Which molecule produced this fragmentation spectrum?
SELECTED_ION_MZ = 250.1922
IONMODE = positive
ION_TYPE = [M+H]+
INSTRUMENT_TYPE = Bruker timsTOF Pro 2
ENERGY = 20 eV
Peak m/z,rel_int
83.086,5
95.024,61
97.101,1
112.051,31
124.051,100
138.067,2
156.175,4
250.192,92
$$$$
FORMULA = C14H23N3O
NAME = 5-methyl-2-(propan-2-yl)-1-(1H-pyrazole-3-carbonyl)azepane
SMILES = CC1CCC(C(C)C)N(C(=O)c2cc[nH]n2)CC1
